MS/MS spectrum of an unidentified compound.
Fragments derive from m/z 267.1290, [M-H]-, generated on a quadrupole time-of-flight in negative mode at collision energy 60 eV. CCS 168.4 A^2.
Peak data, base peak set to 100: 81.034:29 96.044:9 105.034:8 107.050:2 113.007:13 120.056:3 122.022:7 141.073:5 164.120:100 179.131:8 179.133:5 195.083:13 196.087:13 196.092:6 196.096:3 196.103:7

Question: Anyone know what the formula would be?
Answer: C12H20N4OS
Question: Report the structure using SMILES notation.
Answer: CC(Sc1nc(CCC2CCCC2)n[nH]1)C(N)=O
